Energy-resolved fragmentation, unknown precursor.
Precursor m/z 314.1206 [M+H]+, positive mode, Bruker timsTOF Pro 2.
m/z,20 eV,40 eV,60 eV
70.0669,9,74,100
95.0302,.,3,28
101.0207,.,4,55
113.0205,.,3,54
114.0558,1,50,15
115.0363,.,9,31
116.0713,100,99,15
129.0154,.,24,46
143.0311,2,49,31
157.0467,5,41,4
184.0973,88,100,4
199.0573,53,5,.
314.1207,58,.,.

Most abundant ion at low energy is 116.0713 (C5H10NO2+); at high energy it is 70.0669 (C4H8N+).
Question: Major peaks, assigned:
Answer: 199.0573 C10H9F2O2+; 184.0973 C9H14NO3+; 157.0467 C8H7F2O+; 143.0311 C7H5F2O+; 129.0154 C6H3F2O+; 116.0713 C5H10NO2+; 115.0363 C6H5F2+; 114.0558 C5H8NO2+
Question: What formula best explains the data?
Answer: C15H17F2NO4
Question: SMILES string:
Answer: O=C(O)C1CCCN1C(=O)CCCOc1ccc(F)cc1F
